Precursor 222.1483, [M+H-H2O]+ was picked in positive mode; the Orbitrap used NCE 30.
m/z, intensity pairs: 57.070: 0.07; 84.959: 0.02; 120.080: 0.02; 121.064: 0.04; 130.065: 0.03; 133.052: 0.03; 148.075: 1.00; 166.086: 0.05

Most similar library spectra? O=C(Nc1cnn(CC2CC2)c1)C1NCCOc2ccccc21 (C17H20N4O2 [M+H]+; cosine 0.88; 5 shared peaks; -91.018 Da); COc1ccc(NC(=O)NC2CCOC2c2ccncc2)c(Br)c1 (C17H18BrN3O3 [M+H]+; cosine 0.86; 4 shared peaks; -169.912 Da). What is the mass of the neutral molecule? 239.1521. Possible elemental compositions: C8H22ClN5O (+1.3 ppm), C11H23F2NS (-1.4 ppm), C13H21NO3 (-2.3 ppm), C6H18FN7O2 (+4.1 ppm); 5 CHNOPSFCl formulas within 5 ppm. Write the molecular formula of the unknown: C13H21NO3. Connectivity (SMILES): CC(C)(C)NCC(O)c1ccc(O)c(CO)c1. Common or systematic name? Salbutamol.
